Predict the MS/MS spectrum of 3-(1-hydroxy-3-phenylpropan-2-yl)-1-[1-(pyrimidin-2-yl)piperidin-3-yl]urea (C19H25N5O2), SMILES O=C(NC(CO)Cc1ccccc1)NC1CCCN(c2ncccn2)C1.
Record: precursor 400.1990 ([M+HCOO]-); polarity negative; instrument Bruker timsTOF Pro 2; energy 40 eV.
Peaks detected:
**Big peaks, over 30%** 220.120
**Mid-size peaks, 5 to 30%** 91.057,94.040,132.081,133.067,202.109,204.098
**Small peaks, up to 5%** 131.050,203.091,221.119
